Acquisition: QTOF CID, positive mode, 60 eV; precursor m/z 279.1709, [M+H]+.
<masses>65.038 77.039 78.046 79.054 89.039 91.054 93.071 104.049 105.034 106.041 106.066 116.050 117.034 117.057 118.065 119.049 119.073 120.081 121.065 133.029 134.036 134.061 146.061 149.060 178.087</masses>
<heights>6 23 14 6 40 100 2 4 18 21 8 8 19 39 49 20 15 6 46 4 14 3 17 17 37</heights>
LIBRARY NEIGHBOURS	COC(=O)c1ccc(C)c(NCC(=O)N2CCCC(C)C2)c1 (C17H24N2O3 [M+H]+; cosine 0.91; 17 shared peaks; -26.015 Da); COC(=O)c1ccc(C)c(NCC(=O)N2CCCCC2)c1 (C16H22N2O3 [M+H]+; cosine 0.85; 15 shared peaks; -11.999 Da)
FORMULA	C15H22N2O3
DIAGNOSTIC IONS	105.034 = benzoyl; 77.039 = phenyl
SMILES	COC(=O)c1ccc(C)c(NCC(=O)NC(C)(C)C)c1
